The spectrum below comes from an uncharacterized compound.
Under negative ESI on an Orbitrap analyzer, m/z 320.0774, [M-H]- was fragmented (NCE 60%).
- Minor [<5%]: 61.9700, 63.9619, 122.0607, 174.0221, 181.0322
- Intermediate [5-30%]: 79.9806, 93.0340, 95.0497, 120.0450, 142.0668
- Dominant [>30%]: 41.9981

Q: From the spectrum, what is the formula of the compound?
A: C13H17F2NO4S
Q: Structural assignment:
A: Cc1cc(S(=O)(=O)NC(=O)C2CCCC(F)(F)C2)c(C)o1
